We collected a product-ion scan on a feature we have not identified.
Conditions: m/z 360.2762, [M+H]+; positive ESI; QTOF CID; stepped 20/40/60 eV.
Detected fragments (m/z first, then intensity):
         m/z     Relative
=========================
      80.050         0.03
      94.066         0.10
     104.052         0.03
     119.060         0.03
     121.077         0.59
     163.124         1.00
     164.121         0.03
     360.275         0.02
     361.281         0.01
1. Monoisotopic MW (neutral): 359.2685
2. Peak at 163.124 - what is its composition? C10H15N2+
3. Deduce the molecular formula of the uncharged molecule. C20H33N5O
4. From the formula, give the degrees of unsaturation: 7
5. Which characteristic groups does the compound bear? amide; tertiary amine; aniline nitrogen; pyridine; piperazine
6. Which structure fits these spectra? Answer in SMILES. CC(C(=O)NC1CC1)N1CCN(Cc2ccc(N(C)C(C)C)nc2)CC1
7. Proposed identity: N-cyclopropyl-2-[4-({6-[methyl(propan-2-yl)amino]pyridin-3-yl}methyl)piperazin-1-yl]propanamide
